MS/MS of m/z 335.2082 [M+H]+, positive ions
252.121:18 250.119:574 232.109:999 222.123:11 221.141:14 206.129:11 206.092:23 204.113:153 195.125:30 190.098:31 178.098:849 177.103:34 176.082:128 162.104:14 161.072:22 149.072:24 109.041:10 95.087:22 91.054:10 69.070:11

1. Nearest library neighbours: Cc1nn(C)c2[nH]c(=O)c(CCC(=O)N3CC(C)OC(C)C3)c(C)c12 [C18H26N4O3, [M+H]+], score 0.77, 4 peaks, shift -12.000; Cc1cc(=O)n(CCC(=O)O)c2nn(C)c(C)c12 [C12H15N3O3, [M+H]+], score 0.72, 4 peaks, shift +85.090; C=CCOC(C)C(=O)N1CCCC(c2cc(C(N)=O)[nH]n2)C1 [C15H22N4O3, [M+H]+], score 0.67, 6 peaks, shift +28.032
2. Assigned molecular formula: C17H26N4O3
3. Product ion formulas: 250.119 C12H16N3O3+, 232.109 C12H14N3O2+, 178.098 C9H12N3O+
4. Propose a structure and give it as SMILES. C1C(c2cc(C(N)=O)[nH]n2)CCCN1C(=O)C(C)OC1CCCC1
5. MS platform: Bruker timsTOF Pro 2
6. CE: 40 eV
7. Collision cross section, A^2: 180.8
